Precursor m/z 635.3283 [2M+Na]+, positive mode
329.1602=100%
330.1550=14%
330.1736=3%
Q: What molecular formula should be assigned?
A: C15H22N4O3
Q: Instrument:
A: Bruker timsTOF Pro 2
Q: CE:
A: stepped 20/40/60 eV
Q: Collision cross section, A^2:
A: 245.0
